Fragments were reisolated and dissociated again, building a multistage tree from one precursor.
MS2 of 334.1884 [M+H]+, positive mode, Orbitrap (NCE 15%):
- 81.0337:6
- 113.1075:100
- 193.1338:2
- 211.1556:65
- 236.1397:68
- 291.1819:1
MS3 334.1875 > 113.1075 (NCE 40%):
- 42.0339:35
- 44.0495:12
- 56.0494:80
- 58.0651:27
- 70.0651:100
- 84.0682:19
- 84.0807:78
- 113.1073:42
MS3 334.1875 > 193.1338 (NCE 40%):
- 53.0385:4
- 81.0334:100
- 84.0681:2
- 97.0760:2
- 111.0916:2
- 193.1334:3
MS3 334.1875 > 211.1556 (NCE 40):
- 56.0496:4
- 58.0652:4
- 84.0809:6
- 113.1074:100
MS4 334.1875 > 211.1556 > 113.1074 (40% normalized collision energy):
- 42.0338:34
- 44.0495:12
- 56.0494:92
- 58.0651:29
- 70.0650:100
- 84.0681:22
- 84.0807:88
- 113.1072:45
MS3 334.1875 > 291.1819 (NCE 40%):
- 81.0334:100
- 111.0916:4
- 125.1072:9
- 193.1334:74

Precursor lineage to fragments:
C16H24N5O3+ -(C10H11N3O3)-> C6H13N2+
C16H24N5O3+ -(C6H5NO2)-> C10H19N4O+ -(C4H6N2O)-> C6H13N2+
C16H24N5O3+ -(CHNO)-> C15H23N4O2+
What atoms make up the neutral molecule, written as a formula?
C16H23N5O3
Translate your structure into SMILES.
C1CN(C(C)c2nc(CC)no2)CCN1C(=O)NCc1ccco1
